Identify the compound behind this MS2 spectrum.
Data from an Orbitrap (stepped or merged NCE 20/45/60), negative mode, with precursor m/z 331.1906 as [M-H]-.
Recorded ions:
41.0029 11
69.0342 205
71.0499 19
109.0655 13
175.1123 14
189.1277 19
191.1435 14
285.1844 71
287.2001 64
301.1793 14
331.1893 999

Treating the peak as [M-H]- leaves a neutral of 331.1906 + 1.0073 = 332.1979 Da.
Candidate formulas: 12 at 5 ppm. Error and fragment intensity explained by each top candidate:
C14H29N4O3P +0.4 ppm, 100%
C20H28O4 -2.7 ppm, 100%
C13H28N6O2S -4.7 ppm, 100%
Parsimony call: C20H28O4 (-2.7 ppm, RDBE 7) beats C14H29N4O3P, which covers the fragments equally but needs more heteroatom kinds.
MS2 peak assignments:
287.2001 C19H27O2-, loss of carbon dioxide (CO2)
285.1844 C19H25O2-, loss of formic acid (or H2O + CO) (CH2O2)
69.0342 C4H5O-, loss of C16H22O3
Q: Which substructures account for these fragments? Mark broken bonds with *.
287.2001 *C1=CCCC2C(C)(CCc3ccoc3)C(C)CC(O)C12C
285.1844 *C1=CCCC2C(C)(CCc3ccoc3)C(C)CC(O)C12C
69.0342 *c1ccoc1
Natural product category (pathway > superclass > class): Terpenoids / Diterpenoids / Colensane and Clerodane diterpenoids
Where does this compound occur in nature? Duranta erecta, Dodonaea viscosa
These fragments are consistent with 5-[2-(FURAN-3-YL)ETHYL]-8-HYDROXY-5,6,8A-TRIMETHYL-3,4,4A,6,7,8-HEXAHYDRONAPHTHALENE-1-CARBOXYLIC ACID, C20H28O4 (C(CC1(C)C(C)CC(O)C2(C)C(C(=O)O)=CCCC12)c1ccoc1).
